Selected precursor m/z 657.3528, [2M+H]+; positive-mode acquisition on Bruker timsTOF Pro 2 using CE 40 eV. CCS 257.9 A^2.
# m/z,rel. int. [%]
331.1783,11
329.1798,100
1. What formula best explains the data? C18H24N4S
2. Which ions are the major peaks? 329.1798 C18H25N4S+
